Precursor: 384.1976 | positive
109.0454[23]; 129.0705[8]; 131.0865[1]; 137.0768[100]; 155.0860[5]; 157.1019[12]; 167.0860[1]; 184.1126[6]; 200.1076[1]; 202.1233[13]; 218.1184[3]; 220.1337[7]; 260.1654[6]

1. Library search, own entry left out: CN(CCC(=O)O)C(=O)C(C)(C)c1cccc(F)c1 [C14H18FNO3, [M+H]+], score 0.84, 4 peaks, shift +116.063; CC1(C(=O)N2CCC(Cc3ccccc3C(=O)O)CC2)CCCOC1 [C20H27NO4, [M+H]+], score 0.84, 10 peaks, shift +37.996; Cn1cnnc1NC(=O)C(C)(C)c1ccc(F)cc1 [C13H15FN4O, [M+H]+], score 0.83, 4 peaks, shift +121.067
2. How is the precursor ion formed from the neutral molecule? [M+H]+
3. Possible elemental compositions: C17H32Cl2FN3O (-0.8 ppm), C23H26FNO3 (+1.7 ppm), C21H28F3NS (+2.3 ppm), C15H30FN3O5S (+3.4 ppm), C18H26F5NO2 (+5.1 ppm); 59 CHNOPSFCl formulas within 10 ppm
4. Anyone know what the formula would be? C23H26FNO3
5. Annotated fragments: 220.1337 C13H18NO2+, 184.1126 C13H14N+, 155.0860 C12H11+, 137.0768 C9H10F+, 109.0454 C7H6F+
6. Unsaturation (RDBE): 11
7. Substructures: carboxylic acid; amide; benzene ring; piperidine; aryl fluoride
8. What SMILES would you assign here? CC(C)(C(=O)N1CCC(Cc2ccccc2C(=O)O)CC1)c1ccc(F)cc1
9. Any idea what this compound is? 2-({1-[2-(4-fluorophenyl)-2-methylpropanoyl]piperidin-4-yl}methyl)benzoic acid
10. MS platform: Bruker timsTOF Pro 2
11. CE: 40 eV
12. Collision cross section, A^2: 191.3
